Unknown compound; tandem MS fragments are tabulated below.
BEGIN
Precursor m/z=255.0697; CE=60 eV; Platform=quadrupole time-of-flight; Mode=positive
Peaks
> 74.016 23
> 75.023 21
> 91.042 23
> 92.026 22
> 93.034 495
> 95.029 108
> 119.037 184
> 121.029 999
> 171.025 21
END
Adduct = [M+H]+
Precursor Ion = C10H9F2N4O2+
Fragments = 121.029 C7H5O2+; 95.029 C6H4F+; 93.034 C6H5O+
Formula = C10H8F2N4O2
Groups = amide; benzene ring
Smiles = n1nc[nH]c1NC(=O)c1ccc(OC(F)F)cc1
Name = 4-(difluoromethoxy)-N-(4H-1,2,4-triazol-3-yl)benzamide
